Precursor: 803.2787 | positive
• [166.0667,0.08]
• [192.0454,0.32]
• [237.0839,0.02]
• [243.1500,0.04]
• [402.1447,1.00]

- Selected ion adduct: [2M+H]+
- Molecular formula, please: C18H19F4N3O3
- Can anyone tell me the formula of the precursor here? C36H39F8N6O6+
- Output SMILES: COc1ccc(F)c2[nH]c(C(=O)NCC3CCN(C(=O)C(F)(F)F)CC3)cc12
- Annotated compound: 7-fluoro-4-methoxy-N-{[1-(2,2,2-trifluoroacetyl)piperidin-4-yl]methyl}-1H-indole-2-carboxamide
- Instrument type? Bruker timsTOF Pro 2
- CE: stepped 20/40/60 eV
- CCS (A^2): 257.1
